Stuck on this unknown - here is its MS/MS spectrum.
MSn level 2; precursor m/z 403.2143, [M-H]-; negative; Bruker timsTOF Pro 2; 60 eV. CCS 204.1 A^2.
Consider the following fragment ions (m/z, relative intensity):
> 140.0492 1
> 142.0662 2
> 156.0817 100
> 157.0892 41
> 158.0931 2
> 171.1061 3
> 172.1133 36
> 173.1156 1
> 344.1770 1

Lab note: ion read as [M-H]-, so M = 403.2143 + 1.0073 = 404.2216 Da.
Mass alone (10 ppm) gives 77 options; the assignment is C24H28N4O2, error +0.9 ppm, RDBE 13.
With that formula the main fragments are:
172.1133 C12H14N-, loss of C12H13N3O2
171.1061 C12H13N-, loss of C12H14N3O2
157.0892 C11H11N-, loss of C13H16N3O2
156.0817 C11H10N-, loss of C13H17N3O2
Annotated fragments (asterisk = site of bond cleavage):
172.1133 *c1cc2cc(C(C)(C)C)ccc2[nH]1
171.1061 *c1cc2cc(C(C)(C)C)ccc2[nH]1
Solution: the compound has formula C24H28N4O2 and SMILES CC(NC(=O)c1cc2cc(C(C)(C)C)ccc2[nH]1)c1cccc(N2CCNC2=O)c1.
